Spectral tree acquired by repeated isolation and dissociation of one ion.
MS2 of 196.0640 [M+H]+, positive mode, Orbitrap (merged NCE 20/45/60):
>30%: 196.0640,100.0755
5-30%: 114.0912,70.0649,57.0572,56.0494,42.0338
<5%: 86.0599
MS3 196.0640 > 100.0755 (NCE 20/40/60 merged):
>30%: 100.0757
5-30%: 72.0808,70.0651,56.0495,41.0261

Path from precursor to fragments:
C6H14NO4S+ -(CH4O3S)-> C5H10NO+
From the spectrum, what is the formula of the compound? C6H13NO4S
Please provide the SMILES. C(CN1CCOCC1)S(=O)(=O)O
Any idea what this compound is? MES
